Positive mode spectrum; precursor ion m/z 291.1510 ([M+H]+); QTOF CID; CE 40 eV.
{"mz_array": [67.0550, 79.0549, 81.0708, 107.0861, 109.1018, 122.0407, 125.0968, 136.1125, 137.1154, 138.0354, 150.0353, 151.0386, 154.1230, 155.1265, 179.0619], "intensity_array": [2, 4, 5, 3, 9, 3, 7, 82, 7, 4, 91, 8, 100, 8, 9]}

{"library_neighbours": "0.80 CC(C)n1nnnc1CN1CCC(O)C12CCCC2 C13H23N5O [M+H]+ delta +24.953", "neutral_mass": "290.1431", "candidate_formulas": "C17H23O2P (+0.5 ppm), C16H19FN2O2 (+2.3 ppm), C19H18N2O (+6.2 ppm); 19 CHNOPSFCl formulas within 10 ppm", "formula": "C16H19FN2O2", "smiles": "OC1CCN(Cc2nc3cc(F)ccc3o2)C12CCCC2"}
